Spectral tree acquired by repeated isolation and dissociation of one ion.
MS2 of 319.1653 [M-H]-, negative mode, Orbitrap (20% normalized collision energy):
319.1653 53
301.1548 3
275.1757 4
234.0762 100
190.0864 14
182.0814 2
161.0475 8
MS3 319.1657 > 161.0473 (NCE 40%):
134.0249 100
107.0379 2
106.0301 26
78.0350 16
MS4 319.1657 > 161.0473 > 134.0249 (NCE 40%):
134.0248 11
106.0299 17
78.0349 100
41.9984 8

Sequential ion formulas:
C17H23N2O4- -(C8H16NO2)-> C9H7NO2- -(C2H3)-> C7H4NO2-
Proposed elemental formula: C17H24N2O4
SMILES: C(CC(=O)Nc1ccc(OCC)cc1)(C(=O)O)N1CCCCC1
